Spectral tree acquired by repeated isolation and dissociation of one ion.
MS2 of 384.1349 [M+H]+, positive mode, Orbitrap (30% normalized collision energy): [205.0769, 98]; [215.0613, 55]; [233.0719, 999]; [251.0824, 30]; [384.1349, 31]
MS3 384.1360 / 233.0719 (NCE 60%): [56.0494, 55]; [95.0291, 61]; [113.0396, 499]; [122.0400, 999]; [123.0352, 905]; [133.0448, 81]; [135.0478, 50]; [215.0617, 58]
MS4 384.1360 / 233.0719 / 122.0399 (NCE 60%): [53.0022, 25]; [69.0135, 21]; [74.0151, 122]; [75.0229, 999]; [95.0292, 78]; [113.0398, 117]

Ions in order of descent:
C20H19FN3O4+, minus C8H9NO2 gives C12H10FN2O2+
Q: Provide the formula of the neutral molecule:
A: C20H18FN3O4
Q: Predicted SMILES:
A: c12cc(NC(=O)c3nn(-c4ccc(F)cc4)cc3OCC)ccc1OCCO2
